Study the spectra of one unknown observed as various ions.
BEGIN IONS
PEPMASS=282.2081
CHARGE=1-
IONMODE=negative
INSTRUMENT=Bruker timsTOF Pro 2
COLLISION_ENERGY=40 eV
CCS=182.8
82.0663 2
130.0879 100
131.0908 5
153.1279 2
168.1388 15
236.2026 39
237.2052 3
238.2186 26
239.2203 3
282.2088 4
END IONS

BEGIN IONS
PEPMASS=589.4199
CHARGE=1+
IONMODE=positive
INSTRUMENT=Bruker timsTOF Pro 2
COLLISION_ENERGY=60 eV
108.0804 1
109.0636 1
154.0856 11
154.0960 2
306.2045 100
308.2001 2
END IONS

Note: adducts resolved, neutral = 283.2154 from 282.2081 as [M-H]-, 283.2153 from 589.4199 as [2M+Na]+.
Q: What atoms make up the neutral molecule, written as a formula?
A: C16H29NO3
Q: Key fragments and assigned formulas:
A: from the [M-H]- precursor, 238.2186 C15H28NO-, 236.2026 C15H26NO-, 168.1388 C10H18NO-, 130.0879 C6H12NO2-
Q: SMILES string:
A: C1CC(C(=O)NC(CC(C)C)C(=O)O)CCC1C(C)C
